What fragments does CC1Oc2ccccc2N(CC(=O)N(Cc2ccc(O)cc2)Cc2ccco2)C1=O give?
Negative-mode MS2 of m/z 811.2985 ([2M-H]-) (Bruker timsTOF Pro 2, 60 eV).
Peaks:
130.0663 4 C9H8N-
148.0405 13 C8H6NO2-
150.0556 12 C8H8NO2-
162.0563 13 C9H8NO2-
162.0630 4
271.1088 42 C15H15N2O3-
299.1045 100 C16H15N2O4-
